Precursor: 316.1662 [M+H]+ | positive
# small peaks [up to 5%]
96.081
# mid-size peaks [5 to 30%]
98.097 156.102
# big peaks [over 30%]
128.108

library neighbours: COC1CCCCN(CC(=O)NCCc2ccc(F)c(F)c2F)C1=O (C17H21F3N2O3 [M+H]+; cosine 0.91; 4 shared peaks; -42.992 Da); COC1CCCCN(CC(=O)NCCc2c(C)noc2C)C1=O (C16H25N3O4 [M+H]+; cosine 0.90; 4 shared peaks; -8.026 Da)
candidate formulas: C17H21N3O3 (+2.0 ppm), C14H28ClF2NS (-3.1 ppm), C11H23F2N3O5 (-5.2 ppm), C15H18FN7 (-5.9 ppm), C13H27ClFNO4 (-7.4 ppm); 34 CHNOPSFCl formulas within 10 ppm
formula: C17H21N3O3
fragments: 156.102 C8H14NO2+; 128.108 C7H14NO+; 98.097 C6H12N+
groups: ester, methoxy, tertiary amine, benzene ring, piperidine
smiles: COC(=O)C1CCCCN1Cc1nc(Cc2ccccc2)no1
instrument: Bruker timsTOF Pro 2
collision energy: 40 eV
ccs: 174.3
